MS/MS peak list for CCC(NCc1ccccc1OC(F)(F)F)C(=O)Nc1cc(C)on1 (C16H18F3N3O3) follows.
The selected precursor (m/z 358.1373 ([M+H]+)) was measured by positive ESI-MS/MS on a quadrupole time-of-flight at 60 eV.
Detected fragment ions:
TALL: 109.0456
MEDIUM: 83.0295, 175.0371
Ion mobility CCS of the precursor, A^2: 176.8
